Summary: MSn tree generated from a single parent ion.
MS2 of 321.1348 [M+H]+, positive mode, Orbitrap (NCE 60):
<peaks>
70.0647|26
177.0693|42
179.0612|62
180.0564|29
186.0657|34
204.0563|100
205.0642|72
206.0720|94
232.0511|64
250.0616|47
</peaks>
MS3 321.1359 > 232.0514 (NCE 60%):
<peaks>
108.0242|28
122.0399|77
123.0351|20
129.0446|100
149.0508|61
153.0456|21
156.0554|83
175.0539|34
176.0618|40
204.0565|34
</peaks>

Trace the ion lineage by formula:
C15H18FN4O3+ -(C4H11NO)-> C11H7FN3O2+
Give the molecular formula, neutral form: C15H17FN4O3. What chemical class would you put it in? Diazanaphthalenes / Naphthyridines. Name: enoxacin. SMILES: CCn1cc(C(=O)O)c(=O)c2cc(F)c(N3CCNCC3)nc21.
